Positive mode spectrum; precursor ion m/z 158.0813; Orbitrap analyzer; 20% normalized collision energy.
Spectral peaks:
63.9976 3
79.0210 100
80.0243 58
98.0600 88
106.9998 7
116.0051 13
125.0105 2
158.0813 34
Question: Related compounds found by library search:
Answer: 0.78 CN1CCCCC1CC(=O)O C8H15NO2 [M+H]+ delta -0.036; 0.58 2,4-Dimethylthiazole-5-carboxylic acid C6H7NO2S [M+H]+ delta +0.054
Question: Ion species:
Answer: [M+H]+
Question: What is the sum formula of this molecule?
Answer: C7H11NO3
Question: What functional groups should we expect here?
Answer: carboxylic acid; lactam
Question: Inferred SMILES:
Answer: CN1C(=O)CCC1CC(=O)O
Question: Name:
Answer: 2-(1-methyl-5-oxopyrrolidin-2-yl)acetic acid
